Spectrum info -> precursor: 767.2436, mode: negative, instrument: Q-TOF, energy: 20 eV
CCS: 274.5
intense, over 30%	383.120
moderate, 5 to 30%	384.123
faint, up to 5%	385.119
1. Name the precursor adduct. [2M-H]-
2. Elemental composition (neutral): C19H20N4O3S
